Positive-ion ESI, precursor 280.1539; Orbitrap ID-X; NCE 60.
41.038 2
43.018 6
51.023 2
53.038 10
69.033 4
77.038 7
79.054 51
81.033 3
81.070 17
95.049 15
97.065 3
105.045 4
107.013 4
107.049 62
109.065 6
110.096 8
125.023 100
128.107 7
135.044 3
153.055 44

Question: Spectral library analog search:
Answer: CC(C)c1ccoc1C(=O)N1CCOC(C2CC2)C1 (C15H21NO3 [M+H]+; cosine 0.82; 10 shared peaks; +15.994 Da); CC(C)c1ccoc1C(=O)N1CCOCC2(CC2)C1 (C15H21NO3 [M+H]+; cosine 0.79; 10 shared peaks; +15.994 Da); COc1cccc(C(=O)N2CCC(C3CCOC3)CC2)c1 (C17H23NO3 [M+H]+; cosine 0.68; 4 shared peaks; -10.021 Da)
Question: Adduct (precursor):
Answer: [M+H]+
Question: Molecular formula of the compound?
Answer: C15H21NO4
Question: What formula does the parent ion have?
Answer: C15H22NO4+
Question: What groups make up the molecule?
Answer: carboxylic acid, tertiary amine, piperidine, furan
Question: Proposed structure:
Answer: CCc1oc(C(=O)O)cc1CN1CCCC2OCCC21
Question: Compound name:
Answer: rac-4-{[(3aR,7aR)-octahydrofuro[3,2-b]pyridin-4-yl]methyl}-5-ethylfuran-2-carboxylic acid
